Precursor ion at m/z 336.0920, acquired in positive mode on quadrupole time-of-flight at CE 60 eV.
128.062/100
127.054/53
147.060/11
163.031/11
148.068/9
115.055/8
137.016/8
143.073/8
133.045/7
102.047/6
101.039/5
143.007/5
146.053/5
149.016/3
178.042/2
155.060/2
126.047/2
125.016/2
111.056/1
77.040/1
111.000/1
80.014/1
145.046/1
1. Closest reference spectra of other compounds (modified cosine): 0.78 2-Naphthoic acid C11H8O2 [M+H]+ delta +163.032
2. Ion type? [M+H]+
3. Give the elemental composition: C16H15ClFN3O2
4. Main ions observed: 163.031 C10H8Cl+, 148.068 C10H9F+, 147.060 C10H8F+, 143.073 C10H9N+, 137.016 C8H6Cl+, 133.045 C9H6F+, 127.054 C10H7+, 115.055 C9H7+
5. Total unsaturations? 10
6. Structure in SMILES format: C1(F)(c2cccc(Cl)c2)CCN(C(=O)c2ccc(=O)n(C)n2)C1
7. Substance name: 6-[3-(3-chlorophenyl)-3-fluoropyrrolidine-1-carbonyl]-2-methyl-2,3-dihydropyridazin-3-one
